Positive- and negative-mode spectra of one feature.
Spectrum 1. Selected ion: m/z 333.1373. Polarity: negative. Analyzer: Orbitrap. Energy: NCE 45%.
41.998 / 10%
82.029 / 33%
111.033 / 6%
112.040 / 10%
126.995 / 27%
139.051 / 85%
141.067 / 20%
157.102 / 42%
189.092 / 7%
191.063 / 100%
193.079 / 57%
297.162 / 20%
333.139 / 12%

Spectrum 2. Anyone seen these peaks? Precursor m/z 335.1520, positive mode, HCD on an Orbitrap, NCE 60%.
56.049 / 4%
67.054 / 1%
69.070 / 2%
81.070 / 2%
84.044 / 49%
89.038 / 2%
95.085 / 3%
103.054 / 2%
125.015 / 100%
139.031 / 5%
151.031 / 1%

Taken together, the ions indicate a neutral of 334.1446 from 333.1373 as [M-H]-, 334.1447 from 335.1520 as [M+H]+.
formula	C18H23ClN2O2
fragments	from the [M-H]- precursor, 193.079 C12H14Cl-; 191.063 C12H12Cl-; 157.102 C12H13-; 139.051 C6H7N2O2-; 82.029 C4H4NO-
smiles	O=C1CCC(C(=O)NCC2(c3ccc(Cl)cc3)CCCCC2)N1
name	N-{[1-(4-chlorophenyl)cyclohexyl]methyl}-5-oxopyrrolidine-2-carboxamide
